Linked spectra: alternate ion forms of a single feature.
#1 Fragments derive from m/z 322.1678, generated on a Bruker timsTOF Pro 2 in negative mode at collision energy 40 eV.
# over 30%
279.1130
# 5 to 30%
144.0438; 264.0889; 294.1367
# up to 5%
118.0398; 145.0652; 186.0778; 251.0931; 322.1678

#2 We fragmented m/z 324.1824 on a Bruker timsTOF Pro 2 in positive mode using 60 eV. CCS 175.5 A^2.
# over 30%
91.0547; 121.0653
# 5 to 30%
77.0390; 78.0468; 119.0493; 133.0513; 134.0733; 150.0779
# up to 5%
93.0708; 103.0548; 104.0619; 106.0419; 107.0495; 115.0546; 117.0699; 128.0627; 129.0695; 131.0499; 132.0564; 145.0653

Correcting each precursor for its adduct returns 323.1751 from 322.1678 as [M-H]-, 323.1751 from 324.1824 as [M+H]+.
Anyone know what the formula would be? C18H21N5O
Major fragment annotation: from the [M+H]+ precursor, 133.0513 C6H5N4+, 121.0653 C8H9O+, 91.0547 C7H7+, 78.0468 C6H6+, 77.0390 C6H5+
Canonical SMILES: COc1ccc(C2(CNc3ncnc4c3cnn4C)CCC2)cc1
